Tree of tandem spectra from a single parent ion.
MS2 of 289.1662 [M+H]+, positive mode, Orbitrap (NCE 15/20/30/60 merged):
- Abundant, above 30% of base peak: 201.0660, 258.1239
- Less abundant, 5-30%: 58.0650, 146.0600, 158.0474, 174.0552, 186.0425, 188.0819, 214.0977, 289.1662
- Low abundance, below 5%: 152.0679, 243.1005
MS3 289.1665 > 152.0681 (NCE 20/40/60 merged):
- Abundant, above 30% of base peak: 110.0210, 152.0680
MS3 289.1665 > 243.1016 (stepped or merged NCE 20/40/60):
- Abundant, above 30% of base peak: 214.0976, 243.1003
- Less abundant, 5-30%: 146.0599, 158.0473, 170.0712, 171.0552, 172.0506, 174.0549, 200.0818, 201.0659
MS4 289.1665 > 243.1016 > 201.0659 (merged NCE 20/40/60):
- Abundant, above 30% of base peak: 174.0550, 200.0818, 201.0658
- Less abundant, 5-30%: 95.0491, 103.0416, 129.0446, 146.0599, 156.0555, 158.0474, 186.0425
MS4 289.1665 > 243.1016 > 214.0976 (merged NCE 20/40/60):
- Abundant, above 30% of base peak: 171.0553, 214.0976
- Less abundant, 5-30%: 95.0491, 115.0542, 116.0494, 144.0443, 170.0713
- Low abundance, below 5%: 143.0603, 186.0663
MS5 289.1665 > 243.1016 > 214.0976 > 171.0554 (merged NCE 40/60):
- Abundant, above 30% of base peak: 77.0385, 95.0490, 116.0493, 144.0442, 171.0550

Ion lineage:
C15H21N4O2+ -(C2H8N)-> C13H13N3O2+ -(C2H4N)-> C11H9N2O2+
C15H21N4O2+ -(C2H8N)-> C13H13N3O2+ -(CHO)-> C12H12N3O+ -(C2H5N)-> C10H7N2O+
- What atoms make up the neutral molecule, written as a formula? C15H20N4O2
- Assigned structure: CNCCN(C)C(=O)c1cn[nH]c1-c1ccc(OC)cc1
